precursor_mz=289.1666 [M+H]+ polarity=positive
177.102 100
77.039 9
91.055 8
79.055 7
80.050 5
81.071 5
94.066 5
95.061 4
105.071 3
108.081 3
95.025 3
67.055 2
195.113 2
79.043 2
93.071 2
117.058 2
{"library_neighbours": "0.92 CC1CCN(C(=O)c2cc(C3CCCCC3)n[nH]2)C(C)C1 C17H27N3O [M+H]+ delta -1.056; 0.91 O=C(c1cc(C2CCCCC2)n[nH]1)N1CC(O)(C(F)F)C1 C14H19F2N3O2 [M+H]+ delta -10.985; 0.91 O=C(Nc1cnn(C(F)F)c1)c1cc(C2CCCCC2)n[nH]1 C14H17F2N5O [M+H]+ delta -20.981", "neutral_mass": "288.1586", "candidate_formulas": "C7H22ClFN8O (+1.4 ppm), C15H20N4O2 (+2.4 ppm), C15H28OS2 (+4.0 ppm); 15 CHNOPSFCl formulas within 10 ppm", "formula": "C15H20N4O2", "fragments": "177.102 C10H13N2O+; 95.061 C5H7N2+; 81.071 C6H9+; 80.050 C5H6N+", "smiles": "n1[nH]c(C(=O)NCc2cc(C)no2)cc1C1CCCCC1", "name": "3-cyclohexyl-N-[(3-methyl-1,2-oxazol-5-yl)methyl]-1H-pyrazole-5-carboxamide", "instrument": "Bruker timsTOF Pro 2", "collision_energy": "60 eV"}
